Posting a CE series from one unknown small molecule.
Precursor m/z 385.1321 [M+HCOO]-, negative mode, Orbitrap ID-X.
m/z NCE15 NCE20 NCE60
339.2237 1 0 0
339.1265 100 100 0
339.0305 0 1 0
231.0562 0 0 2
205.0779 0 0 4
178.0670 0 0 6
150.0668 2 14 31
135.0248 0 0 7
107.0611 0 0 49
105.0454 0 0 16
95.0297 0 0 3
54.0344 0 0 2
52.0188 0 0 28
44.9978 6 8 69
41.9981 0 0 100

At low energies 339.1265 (C18H16FN4O2-) dominates the spectrum; 41.9981 (CNO-) does so at high energies.
Assign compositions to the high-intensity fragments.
339.1265 C18H16FN4O2-, 150.0668 C7H8N3O-, 107.0611 C6H7N2-, 105.0454 C6H5N2-, 52.0188 C3H2N-, 41.9981 CNO-
Which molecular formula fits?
C18H17FN4O2
Enter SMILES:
O=C(NCCc1coc(-c2ccc(F)cc2)n1)c1n[nH]c2c1CCC2
